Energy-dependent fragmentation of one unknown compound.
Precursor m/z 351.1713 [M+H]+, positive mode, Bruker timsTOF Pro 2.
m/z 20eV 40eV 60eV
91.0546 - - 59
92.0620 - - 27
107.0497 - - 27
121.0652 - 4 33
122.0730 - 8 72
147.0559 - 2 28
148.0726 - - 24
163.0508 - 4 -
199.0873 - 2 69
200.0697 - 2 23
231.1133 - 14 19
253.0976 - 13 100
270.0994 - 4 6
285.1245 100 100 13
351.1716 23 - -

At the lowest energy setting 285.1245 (C16H17N2O3+) is the base peak; at the highest, 253.0976 (C15H13N2O2+) is.
1. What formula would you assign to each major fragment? 285.1245 C16H17N2O3+; 253.0976 C15H13N2O2+; 231.1133 C13H15N2O2+; 200.0697 C12H10NO2+; 199.0873 C12H11N2O+; 147.0559 C8H7N2O+; 122.0730 C8H10O+; 121.0652 C8H9O+
2. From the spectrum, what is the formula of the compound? C21H22N2O3
3. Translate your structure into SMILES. COc1cc(C)ccc1Oc1ccc(NC(=O)C2CC3C=CC2C3)cn1
